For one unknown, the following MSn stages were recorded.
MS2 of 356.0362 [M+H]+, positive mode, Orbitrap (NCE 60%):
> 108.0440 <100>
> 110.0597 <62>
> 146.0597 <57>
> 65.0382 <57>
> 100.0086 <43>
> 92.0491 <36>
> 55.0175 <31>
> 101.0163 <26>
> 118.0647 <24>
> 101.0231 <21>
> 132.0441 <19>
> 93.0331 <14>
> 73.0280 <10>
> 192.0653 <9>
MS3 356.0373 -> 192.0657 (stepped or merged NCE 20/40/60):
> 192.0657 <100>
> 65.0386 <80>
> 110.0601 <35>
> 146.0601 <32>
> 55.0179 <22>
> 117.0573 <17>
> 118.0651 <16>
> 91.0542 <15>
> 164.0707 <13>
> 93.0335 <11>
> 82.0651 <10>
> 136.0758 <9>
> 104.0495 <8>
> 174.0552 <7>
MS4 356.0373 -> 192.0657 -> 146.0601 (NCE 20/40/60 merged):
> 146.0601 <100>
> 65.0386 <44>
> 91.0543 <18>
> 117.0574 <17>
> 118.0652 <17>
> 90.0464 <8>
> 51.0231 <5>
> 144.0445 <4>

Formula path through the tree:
C13H14N3O5S2+ -(C3H4N2O2S2)-> C10H10NO3+ -(CH2O2)-> C9H8NO+
formula	C13H13N3O5S2
class	Benzene and substituted derivatives / Benzenesulfonamides
name	succinylsulfathiazole
smiles	O=C(O)CCC(=O)Nc1ccc(S(=O)(=O)Nc2nccs2)cc1
